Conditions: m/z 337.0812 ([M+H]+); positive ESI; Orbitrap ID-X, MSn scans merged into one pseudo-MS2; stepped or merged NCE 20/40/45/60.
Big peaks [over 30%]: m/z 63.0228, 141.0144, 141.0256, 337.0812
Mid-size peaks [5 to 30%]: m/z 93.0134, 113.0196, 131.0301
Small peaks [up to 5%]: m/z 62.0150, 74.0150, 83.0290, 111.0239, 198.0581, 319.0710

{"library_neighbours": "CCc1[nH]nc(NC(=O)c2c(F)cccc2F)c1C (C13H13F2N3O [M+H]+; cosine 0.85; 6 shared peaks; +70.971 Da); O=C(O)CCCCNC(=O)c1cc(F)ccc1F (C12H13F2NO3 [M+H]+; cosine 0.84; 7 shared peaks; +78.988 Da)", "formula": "C16H14F2N2O2S", "smiles": "CC1(C)CC(=O)c2sc(NC(=O)c3c(F)cccc3F)nc2C1"}
